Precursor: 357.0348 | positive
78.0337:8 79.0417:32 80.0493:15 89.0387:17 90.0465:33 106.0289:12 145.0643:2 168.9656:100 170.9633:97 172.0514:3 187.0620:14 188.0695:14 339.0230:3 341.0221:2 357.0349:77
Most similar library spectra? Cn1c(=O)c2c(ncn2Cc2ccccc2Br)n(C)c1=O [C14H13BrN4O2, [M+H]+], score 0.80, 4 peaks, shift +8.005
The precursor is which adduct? [M+H]+
Molecular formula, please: C16H13BrN4O
Which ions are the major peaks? 188.0695 C9H8N4O+, 187.0620 C9H7N4O+, 168.9656 C7H6Br+, 106.0289 C6H4NO+, 90.0465 C7H6+, 89.0387 C7H5+, 80.0493 C5H6N+, 79.0417 C5H5N+
Note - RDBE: 12
Which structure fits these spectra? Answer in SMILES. O=C(Nc1ccnn1Cc1cccc(Br)c1)c1cccnc1
What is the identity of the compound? N-{1-[(3-bromophenyl)methyl]-1H-pyrazol-5-yl}pyridine-3-carboxamide
Instrument: Bruker timsTOF Pro 2
CE: stepped 20/40/60 eV
Collision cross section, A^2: 165.3
